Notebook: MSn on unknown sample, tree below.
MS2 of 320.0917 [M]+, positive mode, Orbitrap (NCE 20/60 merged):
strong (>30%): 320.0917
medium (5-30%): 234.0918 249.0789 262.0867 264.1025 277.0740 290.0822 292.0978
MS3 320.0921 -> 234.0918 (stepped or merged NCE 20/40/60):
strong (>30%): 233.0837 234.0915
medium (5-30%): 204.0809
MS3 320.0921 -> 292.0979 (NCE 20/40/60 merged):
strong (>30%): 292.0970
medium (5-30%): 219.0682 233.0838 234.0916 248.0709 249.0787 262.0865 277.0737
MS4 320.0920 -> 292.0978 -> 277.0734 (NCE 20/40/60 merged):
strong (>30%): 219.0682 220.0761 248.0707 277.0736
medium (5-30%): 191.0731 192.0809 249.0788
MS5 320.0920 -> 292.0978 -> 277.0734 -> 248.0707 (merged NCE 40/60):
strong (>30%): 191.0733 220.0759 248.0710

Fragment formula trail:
C19H14NO4+ -(C3H2O3)-> C16H12NO+
C19H14NO4+ -(CO)-> C18H14NO3+ -(CH3)-> C17H11NO3+ -(CHO)-> C16H10NO2+
Formula: C19H14NO4+
Class: Protoberberine alkaloids and derivatives
Np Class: Alkaloids / Tyrosine alkaloids
Smiles: c1c2c(cc3c1OCO3)-c1cc3ccc4c(c3c[n+]1CC2)OCO4
Name: Coptisine
Reported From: Fumaria capreolata, Coptis japonica, among others
